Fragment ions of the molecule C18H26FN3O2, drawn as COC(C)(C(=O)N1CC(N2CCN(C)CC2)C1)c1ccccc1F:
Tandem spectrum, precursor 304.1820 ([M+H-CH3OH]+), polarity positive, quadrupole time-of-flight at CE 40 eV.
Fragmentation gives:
139.122 Th, 999 <C8H15N2+> | 121.077 Th, 975 | 121.046 Th, 751 <C8H6F+> | 97.077 Th, 812 <C5H9N2+>
CCS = 166.2
